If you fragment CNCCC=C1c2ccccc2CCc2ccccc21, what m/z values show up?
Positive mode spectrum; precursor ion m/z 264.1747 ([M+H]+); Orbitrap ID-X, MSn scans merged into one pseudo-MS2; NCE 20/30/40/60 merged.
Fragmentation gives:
mz:51.0229 int:18 "C4H3+" | mz:65.0385 int:39 "C5H5+" | mz:79.0541 int:14 "C6H7+" | mz:91.0541 int:100 "C7H7+" | mz:105.0698 int:76 "C8H9+" | mz:115.0541 int:29 "C9H7+" | mz:117.0698 int:72 "C9H9+" | mz:165.0698 int:16 | mz:178.0777 int:11 "C14H10+" | mz:189.0698 int:39 "C15H9+" | mz:190.0776 int:12 "C15H10+" | mz:191.0854 int:67 "C15H11+" | mz:200.0620 int:17 | mz:201.0699 int:11 | mz:202.0777 int:45 "C16H10+" | mz:203.0855 int:17 "C16H11+" | mz:218.1090 int:16 "C17H14+" | mz:233.1325 int:81 "C18H17+" | mz:264.1748 int:46 "C19H22N+"
